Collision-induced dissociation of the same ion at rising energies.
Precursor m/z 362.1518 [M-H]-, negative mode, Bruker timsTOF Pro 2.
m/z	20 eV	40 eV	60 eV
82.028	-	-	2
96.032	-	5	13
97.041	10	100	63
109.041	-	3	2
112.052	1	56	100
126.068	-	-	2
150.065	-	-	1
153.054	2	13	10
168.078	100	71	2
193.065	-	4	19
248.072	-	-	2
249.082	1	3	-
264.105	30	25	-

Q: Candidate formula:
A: C21H21N3O3
Q: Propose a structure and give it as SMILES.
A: Cc1cc(NC(=O)CN(C)C(=O)Cc2ccc(-c3ccccc3)cc2)no1
